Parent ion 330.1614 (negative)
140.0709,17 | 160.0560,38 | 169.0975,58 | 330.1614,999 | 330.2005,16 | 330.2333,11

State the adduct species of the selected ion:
[M-H]-
What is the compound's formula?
C18H22FN3O2
Write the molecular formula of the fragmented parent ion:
C18H21FN3O2-
Annotate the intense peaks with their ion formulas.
169.0975 C8H13N2O2-; 160.0560 C10H7FN-
Which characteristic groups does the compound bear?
amide, lactam, benzene ring, indole, aryl fluoride
Resolved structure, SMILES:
CC(C)NC(=O)C1CC(=O)N(CCc2c[nH]c3ccc(F)cc23)C1
Which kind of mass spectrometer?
Orbitrap ID-X
Energy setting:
20% (normalized)
